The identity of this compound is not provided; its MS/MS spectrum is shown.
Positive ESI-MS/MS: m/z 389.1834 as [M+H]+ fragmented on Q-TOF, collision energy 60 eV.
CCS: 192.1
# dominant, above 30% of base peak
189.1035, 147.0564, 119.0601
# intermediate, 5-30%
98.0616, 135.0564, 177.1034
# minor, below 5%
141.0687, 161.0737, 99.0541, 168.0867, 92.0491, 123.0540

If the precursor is [M+H]+, then M = 389.1834 - 1.0073 = 388.1761 Da.
Accurate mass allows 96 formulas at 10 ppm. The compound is C19H24N4O5 (+3.7 ppm, 10 rings plus double bonds).
Here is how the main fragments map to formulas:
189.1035 C11H13N2O+, loss of C8H12N2O4
177.1034 C10H13N2O+, loss of C9H12N2O4
147.0564 C8H7N2O+, loss of C11H18N2O4
135.0564 C7H7N2O+, loss of C12H18N2O4
119.0601 C7H7N2+, loss of C12H18N2O5
98.0616 C5H8NO+, loss of C14H17N3O4
The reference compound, CCCn1c(=O)n(CCC(=O)N2CCNC(=O)C2CC(=O)O)c2ccccc21, has the formula C19H24N4O5.
